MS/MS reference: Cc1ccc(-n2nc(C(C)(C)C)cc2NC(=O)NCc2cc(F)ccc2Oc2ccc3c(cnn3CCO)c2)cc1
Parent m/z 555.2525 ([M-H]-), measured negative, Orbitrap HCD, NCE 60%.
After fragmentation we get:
strong (>30%): 228.150
medium (5-30%): 65.014 106.066
